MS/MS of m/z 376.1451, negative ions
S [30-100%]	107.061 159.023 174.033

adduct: [M-H]-
neutral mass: 377.1522
formula: C17H23N5O3S
name: 1-[(1-ethyl-1H-imidazol-4-yl)sulfonyl]-N-(3-methylpyridin-2-yl)piperidine-4-carboxamide
smiles: CCn1cnc(S(=O)(=O)N2CCC(C(=O)Nc3ncccc3C)CC2)c1
instrument: Orbitrap ID-X
collision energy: NCE 45%
